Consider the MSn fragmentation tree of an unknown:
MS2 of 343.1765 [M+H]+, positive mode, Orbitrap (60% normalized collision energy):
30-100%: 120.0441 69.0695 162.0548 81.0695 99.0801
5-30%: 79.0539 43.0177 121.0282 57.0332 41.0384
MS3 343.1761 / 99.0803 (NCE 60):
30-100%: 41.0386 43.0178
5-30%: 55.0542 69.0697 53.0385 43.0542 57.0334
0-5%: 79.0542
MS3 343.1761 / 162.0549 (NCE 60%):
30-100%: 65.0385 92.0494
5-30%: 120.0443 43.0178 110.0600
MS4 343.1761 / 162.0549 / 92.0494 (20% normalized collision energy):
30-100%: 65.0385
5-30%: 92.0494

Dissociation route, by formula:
C18H23N4O3+, minus C12H12N4O2 gives C6H11O+
C18H23N4O3+, minus C9H15N3O gives C9H8NO2+, minus C3H2O2 gives C6H6N+
formula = C18H22N4O3
smiles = CC(=O)Nc1ccc(C(=O)Nc2cnn(CC3CCOCC3)c2)cc1
